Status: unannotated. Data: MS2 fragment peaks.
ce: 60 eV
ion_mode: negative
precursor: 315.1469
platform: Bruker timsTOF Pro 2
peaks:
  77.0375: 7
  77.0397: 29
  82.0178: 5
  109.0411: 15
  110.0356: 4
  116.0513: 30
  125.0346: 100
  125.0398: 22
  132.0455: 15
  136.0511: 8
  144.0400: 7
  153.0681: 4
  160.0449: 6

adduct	[M-H]-
formula	C16H20N4O3
smiles	Cc1noc(C(NC(=O)CNC(=O)c2ccccc2)C(C)C)n1
name	N-[2-methyl-1-(3-methyl-1,2,4-oxadiazol-5-yl)propyl]-2-(phenylformamido)acetamide
